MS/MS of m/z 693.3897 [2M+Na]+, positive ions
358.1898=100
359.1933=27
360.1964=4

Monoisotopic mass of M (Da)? 335.1998. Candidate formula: C21H25N3O. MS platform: Bruker timsTOF Pro 2. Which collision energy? 40 eV. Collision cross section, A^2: 269.6.
